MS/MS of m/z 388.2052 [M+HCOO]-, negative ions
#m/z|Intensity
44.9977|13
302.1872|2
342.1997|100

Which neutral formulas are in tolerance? C17H27F2N3O2 (-0.4 ppm), C22H30ClN (+0.9 ppm), C12H28ClF2N7 (+2.1 ppm), C10H27F2N9S (-2.4 ppm), C10H24F3N9O (+4.1 ppm); 13 CHNOPSFCl formulas within 5 ppm
Candidate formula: C17H27F2N3O2
Compound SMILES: CC(C)Cn1ncc(C(=O)NCC2(O)CCCCCC2)c1C(F)F
Which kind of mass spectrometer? Orbitrap ID-X
Which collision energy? NCE 20
